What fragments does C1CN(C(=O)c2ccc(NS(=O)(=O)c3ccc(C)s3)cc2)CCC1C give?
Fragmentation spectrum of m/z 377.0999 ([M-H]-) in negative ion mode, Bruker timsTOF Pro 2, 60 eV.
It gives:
#1 96.0036   20 [C5H4S-]
#2 97.0117   62 [C5H5S-]
#3 111.0148   27 [C5H5NS-]
#4 160.9745   10 [C5H5O2S2-]
#5 186.0378   9
#6 187.0462   8
#7 215.1193   29 [C13H15N2O-]
#8 216.1268   12 [C13H16N2O-]
#9 217.1345   22 [C13H17N2O-]
#10 251.0083   100 [C11H9NO2S2-]
#11 307.0201   7 [C13H11N2O3S2-]
#12 377.0983   19 [C18H21N2O3S2-]
CCS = 196.8
